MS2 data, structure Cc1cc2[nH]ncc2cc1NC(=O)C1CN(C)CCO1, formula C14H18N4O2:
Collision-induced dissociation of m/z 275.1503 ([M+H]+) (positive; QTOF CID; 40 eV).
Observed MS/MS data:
strong (>30%): 70.066 [C4H8N+] 100.076 [C5H10NO+]
medium (5-30%): 72.081 [C4H10N+] 146.072 [C8H8N3+] 148.087 [C8H10N3+]
weak (<5%): 85.053
Collision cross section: 176.0
